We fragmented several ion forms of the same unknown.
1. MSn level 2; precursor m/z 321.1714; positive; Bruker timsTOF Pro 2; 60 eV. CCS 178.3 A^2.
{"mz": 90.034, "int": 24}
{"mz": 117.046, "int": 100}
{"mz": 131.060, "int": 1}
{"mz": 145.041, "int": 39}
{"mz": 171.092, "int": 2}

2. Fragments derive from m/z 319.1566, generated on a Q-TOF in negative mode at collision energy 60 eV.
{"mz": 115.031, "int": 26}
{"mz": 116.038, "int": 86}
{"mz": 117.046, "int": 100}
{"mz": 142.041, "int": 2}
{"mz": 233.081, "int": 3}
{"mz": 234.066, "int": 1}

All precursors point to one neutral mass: 320.1641 from 321.1714 as [M+H]+; 320.1639 from 319.1566 as [M-H]-.
1. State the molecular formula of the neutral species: C19H20N4O
2. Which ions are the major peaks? from the [M+H]+ precursor, 145.041 C8H5N2O+, 117.046 C7H5N2+, 90.034 C6H4N+
3. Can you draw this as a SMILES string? O=C(Nc1ccccc1N1CCCCC1)c1ccc2[nH]cnc2c1
